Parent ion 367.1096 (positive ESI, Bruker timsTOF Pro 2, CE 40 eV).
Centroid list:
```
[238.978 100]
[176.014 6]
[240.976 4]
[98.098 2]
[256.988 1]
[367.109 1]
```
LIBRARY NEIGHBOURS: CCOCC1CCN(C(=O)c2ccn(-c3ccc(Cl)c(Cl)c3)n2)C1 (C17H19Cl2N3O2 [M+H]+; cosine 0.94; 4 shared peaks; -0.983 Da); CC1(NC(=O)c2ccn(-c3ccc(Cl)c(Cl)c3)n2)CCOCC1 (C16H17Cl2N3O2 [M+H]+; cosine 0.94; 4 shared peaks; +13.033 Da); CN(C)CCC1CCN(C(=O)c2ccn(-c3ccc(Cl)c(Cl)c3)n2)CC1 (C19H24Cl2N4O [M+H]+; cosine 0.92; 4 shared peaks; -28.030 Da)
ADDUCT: [M+H]+
FORMULA: C17H20Cl2N4O
FRAGMENTS: 238.978 C10H5Cl2N2O+
GROUPS: amide; tertiary amine; benzene ring; pyrrolidine; pyrazole; aryl chloride
NAME: ({1-[1-(3,4-dichlorophenyl)-1H-pyrazole-3-carbonyl]pyrrolidin-3-yl}methyl)dimethylamine
SMILES: CN(C)CC1CCN(C(=O)c2ccn(-c3ccc(Cl)c(Cl)c3)n2)C1
